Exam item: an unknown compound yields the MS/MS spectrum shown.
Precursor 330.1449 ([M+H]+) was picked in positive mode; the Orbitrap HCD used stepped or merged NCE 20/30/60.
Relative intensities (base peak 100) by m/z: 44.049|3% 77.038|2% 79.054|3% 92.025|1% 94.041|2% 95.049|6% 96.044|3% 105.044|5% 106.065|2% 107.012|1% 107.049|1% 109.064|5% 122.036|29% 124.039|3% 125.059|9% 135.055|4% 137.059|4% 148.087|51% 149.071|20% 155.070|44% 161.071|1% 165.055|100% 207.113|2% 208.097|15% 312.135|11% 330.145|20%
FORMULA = C17H19N3O4
SMILES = COc1cc(OC)cc(C(=O)NCCNC(=O)c2ccccn2)c1
